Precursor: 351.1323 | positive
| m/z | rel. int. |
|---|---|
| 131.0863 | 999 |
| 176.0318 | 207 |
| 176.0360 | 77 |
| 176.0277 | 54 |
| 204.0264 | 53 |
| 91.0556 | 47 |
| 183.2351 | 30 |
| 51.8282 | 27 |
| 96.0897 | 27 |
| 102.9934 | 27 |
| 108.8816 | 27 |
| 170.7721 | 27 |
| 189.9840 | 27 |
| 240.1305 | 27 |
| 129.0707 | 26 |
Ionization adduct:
[M+H]+
Give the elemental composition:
C18H17F3N2O2
Q: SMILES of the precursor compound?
O=C(Cn1cc(C(F)(F)F)ccc1=O)NC1CCCc2ccccc21
Instrument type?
Bruker timsTOF Pro 2
Energy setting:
40 eV
Collision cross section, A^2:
250.8
